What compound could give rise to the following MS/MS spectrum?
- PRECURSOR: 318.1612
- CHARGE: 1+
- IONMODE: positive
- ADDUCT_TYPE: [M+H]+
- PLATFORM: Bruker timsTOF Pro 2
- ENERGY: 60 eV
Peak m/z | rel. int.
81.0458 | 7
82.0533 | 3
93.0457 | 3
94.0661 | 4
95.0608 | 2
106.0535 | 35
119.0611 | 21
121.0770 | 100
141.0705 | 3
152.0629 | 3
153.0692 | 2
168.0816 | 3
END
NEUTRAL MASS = 317.1528
PRECURSOR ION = C20H20N3O+
FRAGMENTS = 121.0770 C7H9N2+; 119.0611 C7H7N2+; 106.0535 C6H6N2+; 94.0661 C6H8N+; 81.0458 C4H5N2+
FORMULA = C20H19N3O
RDBE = 13
GROUPS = amide, benzene ring, imidazole
SMILES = O=C(Nc1ccc(-c2ccccc2)cc1)C1CCn2ccnc2C1
